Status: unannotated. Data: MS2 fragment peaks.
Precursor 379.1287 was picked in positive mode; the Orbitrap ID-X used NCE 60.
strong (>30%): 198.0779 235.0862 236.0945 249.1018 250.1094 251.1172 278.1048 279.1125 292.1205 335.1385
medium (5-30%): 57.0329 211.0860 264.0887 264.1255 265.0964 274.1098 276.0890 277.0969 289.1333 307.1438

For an [M+H]+ ion, the uncharged species has mass 379.1287 - 1.0073 = 378.1214 Da.
Even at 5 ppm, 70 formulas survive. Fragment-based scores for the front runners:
C21H18N2O5 -0.4 ppm, 100%
C14H23F4O5P -1.3 ppm, 100%
C10H23FN4O8S -1.7 ppm, 100%
C15H19N6O4P +2.3 ppm, 100%
Tied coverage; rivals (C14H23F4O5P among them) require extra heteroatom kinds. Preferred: C21H18N2O5, -0.4 ppm, RDBE 14.
Fragment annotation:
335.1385 C20H19N2O3+, loss of carbon dioxide (CO2)
292.1205 C18H16N2O2+, loss of C3H3O3
279.1125 C17H15N2O2+, loss of C4H4O3
278.1048 C17H14N2O2+, loss of C4H5O3
251.1172 C16H15N2O+, loss of C5H4O4
249.1018 C16H13N2O+, loss of C5H6O4
236.0945 C15H12N2O+, loss of C6H7O4
Annotation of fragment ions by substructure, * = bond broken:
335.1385 *Cc1c(C(*)(O)CC)cc2n(c1=O)Cc1cc3cc(OC)ccc3nc1-2
279.1125 *Cc1c(*)cc2n(c1=O)Cc1cc3cc(OC)ccc3nc1-2
278.1048 *Cc1c(*)cc2n(c1=O)Cc1cc3cc(OC)ccc3nc1-2
Found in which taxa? Nicotiana tabacum, Camptotheca acuminata
So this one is 10-Methoxycamptothecin, C21H18N2O5, with SMILES c1(OC)ccc2nc3c(cc2c1)Cn1c-3cc2c(c1=O)COC(=O)C2(O)CC.
